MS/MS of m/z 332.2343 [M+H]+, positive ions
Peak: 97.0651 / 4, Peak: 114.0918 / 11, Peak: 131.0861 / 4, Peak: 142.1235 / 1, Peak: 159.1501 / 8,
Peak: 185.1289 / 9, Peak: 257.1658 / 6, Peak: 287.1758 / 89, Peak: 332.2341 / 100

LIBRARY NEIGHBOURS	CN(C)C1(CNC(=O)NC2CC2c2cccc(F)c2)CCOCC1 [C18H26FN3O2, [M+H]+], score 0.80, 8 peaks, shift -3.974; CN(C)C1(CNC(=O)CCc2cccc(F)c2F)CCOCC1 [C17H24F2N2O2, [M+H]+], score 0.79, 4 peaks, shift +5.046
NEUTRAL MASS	331.2260
FORMULA	C19H29N3O2
SMILES	CN(C)C1(CNC(=O)NCc2ccc3c(c2)CCC3)CCOCC1
INSTRUMENT	Bruker timsTOF Pro 2
COLLISION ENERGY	20 eV
CCS	179.2
